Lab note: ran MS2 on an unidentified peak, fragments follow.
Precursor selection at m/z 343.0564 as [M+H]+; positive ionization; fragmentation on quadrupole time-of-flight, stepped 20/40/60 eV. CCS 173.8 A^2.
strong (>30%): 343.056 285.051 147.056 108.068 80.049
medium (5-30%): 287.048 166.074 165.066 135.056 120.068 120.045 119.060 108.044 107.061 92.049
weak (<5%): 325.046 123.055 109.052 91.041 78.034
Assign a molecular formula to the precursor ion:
C14H13F2N2O4S+
Determine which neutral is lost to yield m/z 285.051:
C2H2O2
Proposed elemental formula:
C14H12F2N2O4S
Unsaturation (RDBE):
9
Structure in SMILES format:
O=C(CO)Nc1cccc(NS(=O)(=O)c2ccc(F)c(F)c2)c1
State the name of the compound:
N-[3-(3,4-difluorobenzenesulfonamido)phenyl]-2-hydroxyacetamide
